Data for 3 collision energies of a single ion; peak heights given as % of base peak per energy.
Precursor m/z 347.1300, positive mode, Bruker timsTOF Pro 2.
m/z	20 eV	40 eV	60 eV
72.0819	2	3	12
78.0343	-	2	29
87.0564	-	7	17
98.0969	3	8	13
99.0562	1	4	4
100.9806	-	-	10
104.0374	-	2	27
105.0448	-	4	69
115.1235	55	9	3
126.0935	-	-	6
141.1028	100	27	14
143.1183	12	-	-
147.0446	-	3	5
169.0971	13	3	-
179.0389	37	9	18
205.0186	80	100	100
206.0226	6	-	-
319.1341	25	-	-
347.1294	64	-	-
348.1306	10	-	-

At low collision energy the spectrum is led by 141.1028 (C7H13N2O+); at high energy, 205.0186 (C8H5N4OS+) takes over.
Adduct	[M+H]+
Formula	C15H18N6O2S
Smiles	CC(C)C1C(=O)NCCN1C(=O)Nc1nnc(-c2ccccn2)s1
Name	3-oxo-2-(propan-2-yl)-N-[5-(pyridin-2-yl)-1,3,4-thiadiazol-2-yl]piperazine-1-carboxamide
